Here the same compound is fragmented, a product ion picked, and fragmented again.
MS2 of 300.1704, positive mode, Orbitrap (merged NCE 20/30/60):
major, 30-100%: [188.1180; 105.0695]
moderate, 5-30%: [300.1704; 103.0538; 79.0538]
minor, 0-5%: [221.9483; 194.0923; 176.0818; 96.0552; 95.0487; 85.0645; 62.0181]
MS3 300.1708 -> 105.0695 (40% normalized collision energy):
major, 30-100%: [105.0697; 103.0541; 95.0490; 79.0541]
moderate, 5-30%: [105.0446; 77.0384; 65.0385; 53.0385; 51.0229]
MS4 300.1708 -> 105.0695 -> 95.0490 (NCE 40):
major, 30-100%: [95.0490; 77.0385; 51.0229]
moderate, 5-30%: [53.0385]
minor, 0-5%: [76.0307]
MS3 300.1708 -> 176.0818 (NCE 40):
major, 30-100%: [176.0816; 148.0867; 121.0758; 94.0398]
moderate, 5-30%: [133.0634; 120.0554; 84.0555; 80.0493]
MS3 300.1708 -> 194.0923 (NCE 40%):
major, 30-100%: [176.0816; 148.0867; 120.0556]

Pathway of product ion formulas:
C17H22N3O2+ -(C9H13N3O2)-> C8H9+
C17H22N3O2+ -(C8H12O)-> C9H10N3O+
C17H22N3O2+ -(C8H10)-> C9H12N3O2+
1. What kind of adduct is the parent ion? [M+H]+
2. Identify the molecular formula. C17H21N3O2
3. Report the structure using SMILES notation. Cc1cccc(Cn2nccc2NC(=O)C2CCOCC2)c1
